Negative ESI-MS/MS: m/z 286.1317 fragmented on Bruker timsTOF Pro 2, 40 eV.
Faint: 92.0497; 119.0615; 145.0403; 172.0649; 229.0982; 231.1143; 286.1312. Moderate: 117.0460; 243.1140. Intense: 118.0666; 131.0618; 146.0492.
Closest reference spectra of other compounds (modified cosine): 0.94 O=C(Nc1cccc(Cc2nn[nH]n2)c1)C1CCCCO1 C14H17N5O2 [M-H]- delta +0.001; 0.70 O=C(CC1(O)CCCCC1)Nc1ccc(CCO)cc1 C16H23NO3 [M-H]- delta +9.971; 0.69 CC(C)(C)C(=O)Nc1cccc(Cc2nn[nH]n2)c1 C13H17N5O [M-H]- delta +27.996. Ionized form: [M-H]-. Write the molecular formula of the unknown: C14H17N5O2. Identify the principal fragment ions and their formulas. 118.0666 C8H8N-. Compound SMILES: c1ccc(Cc2nn[nH]n2)cc1NC(=O)C1CCC(C)O1.
